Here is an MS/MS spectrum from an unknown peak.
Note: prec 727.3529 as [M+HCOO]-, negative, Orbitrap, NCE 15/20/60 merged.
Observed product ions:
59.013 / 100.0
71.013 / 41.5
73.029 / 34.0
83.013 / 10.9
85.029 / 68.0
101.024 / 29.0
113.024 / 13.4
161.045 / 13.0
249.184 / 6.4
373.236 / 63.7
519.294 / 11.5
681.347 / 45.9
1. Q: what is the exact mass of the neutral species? 682.3564
2. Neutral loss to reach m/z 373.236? C13H22O11
3. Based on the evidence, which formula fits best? C35H54O13
4. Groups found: lactone, alcohol, glycoside, steroid-type tetracycle
5. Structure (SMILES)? CC1OC(OC2CCC3(C)C(CCC4C3CCC3(C)C(C5=CC(=O)OC5)CCC43O)C2)C(OC2OC(CO)C(O)C(O)C2O)C(O)C1O
6. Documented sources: Digitalis lanata
